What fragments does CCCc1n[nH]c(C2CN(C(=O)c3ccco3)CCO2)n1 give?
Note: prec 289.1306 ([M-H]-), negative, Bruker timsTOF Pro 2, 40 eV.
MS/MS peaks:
less abundant (5–30 %) at m/z 67.0196 [C4H3O-] / 134.0725 [C7H8N3-] / 136.0871 [C7H10N3-] / 138.0670 [C6H8N3O-] / 148.0747 / 149.0827 [C7H9N4-] / 150.0672 [C7H8N3O-] / 151.0987 [C7H11N4-] / 165.1140 [C8H13N4-] / 177.1145 [C9H13N4-] / 195.1249 [C9H15N4O-].
abundant (> 30 %) at m/z 95.0498 / 111.0087 / 124.0876 [C6H10N3-] / 152.0830 [C7H10N3O-] / 177.0782 [C8H9N4O-].
Collision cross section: 169.7
